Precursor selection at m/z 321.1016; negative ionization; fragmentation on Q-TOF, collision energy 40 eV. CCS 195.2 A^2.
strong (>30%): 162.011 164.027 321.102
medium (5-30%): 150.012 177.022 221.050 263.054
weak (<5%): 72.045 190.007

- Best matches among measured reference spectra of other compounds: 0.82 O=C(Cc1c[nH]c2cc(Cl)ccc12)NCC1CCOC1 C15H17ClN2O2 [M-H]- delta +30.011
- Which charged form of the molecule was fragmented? [M-H]-
- Neutral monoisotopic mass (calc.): 322.1084
- Possible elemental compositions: C16H19ClN2O3 (+1.4 ppm), C11H19ClF4N2O2 (+5.5 ppm), C19H15FN2O2 (-8.9 ppm), C13H23ClN2O3S (-9.0 ppm); 60 CHNOPSFCl formulas within 10 ppm
- What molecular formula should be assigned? C16H19ClN2O3
- Major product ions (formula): 221.050 C11H10ClN2O-, 164.027 C9H7ClN-, 162.011 C9H5ClN-
- Give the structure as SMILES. N(CC1(O)CCOCC1)C(=O)Cc1c[nH]c2ccc(Cl)cc12
